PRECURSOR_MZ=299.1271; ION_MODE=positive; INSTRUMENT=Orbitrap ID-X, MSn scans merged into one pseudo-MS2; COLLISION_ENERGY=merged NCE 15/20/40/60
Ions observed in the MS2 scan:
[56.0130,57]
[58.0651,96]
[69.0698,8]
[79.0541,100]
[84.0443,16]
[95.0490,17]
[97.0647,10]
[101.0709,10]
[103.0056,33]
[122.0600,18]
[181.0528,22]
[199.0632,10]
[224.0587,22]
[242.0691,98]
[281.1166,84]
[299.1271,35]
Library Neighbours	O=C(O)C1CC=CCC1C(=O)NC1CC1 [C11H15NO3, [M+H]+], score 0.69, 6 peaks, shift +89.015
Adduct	[M+H]+
Formula	C13H19ClN4O2
Fragments	281.1166 C13H18ClN4O+; 242.0691 C10H13ClN3O2+; 224.0587 C10H11ClN3O+; 181.0528 C9H10ClN2+; 103.0056 C3H4ClN2+; 79.0541 C6H7+; 58.0651 C3H8N+; 56.0130 C2H2NO+
Smiles	O=C(NC1CC(Cn2cc(Cl)cn2)CC1O)N1CCC1
